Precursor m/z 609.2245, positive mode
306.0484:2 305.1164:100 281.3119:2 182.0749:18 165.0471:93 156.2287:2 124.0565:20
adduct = [2M+H]+
formula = C15H17ClN4O
smiles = Cc1n[nH]c(CC(=O)N2CCCC2c2ccccc2Cl)n1
name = 1-[2-(2-chlorophenyl)pyrrolidin-1-yl]-2-(3-methyl-1H-1,2,4-triazol-5-yl)ethan-1-one
instrument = Bruker timsTOF Pro 2
collision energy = 60 eV
ccs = 291.5
